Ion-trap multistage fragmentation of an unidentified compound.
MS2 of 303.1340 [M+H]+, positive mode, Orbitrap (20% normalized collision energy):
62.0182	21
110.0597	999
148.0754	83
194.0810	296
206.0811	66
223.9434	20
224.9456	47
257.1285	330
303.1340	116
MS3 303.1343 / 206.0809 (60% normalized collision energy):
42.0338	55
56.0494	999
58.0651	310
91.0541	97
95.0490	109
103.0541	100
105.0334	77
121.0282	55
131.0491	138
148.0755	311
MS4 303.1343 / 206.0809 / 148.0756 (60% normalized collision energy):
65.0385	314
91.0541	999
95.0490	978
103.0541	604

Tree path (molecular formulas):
C16H19N2O4+, minus C5H7NO gives C11H12NO3+, minus C2H2O2 gives C9H10NO+
Molecular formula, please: C16H18N2O4. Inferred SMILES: Cc1nc(CN2CCOc3ccccc3C2C(=O)O)oc1C.
